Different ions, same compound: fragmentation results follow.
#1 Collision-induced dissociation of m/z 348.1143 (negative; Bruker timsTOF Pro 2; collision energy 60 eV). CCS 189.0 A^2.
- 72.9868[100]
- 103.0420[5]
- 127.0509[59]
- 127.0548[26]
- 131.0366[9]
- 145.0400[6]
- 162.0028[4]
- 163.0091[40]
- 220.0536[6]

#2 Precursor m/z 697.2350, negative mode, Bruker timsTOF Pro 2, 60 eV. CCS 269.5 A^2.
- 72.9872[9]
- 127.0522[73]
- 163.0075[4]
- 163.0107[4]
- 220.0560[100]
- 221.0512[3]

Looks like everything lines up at 349.1216 from 348.1143 as [M-H]-; 349.1211 from 697.2350 as [2M-H]- neutral.
Question: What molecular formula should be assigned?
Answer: C15H19N5O3S
Question: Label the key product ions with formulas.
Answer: from the [2M-H]- precursor, 221.0512 C9H9N4OS-, 220.0560 C10H10N3OS-, 127.0522 C5H7N2O2-
Question: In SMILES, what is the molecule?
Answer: c1c(Cc2nnc(NC(=O)NCC(=O)NCC)s2)cccc1OC
